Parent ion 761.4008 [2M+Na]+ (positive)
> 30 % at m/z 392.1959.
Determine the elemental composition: C21H27N3O3. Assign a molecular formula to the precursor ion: C42H54N6NaO6+. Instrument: Bruker timsTOF Pro 2. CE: 20 eV. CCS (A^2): 297.9.
